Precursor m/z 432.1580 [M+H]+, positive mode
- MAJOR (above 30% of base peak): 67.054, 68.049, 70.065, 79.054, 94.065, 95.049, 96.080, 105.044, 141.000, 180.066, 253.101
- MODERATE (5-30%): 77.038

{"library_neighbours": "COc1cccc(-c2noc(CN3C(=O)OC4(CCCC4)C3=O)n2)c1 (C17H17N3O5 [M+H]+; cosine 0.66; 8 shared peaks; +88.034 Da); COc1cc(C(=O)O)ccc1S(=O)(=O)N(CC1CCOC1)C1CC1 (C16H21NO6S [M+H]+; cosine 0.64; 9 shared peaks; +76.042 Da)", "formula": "C21H25N3O5S", "smiles": "COc1cc(NC(=O)N2CC3CC2CC3NS(=O)(=O)c2ccccc2)cc(OC)c1", "instrument": "Orbitrap ID-X", "collision_energy": "NCE 60"}
